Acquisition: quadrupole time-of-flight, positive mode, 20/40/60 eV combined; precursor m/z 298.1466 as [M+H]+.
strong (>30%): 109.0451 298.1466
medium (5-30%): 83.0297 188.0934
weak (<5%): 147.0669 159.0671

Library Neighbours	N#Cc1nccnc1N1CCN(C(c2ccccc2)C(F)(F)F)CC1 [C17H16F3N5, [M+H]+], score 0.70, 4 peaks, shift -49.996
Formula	C16H16FN5
Diagnostic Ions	109.0451 = fluorobenzyl
Smiles	N#Cc1nccnc1N1CCN(Cc2cccc(F)c2)CC1
Name	3-{4-[(3-fluorophenyl)methyl]piperazin-1-yl}pyrazine-2-carbonitrile
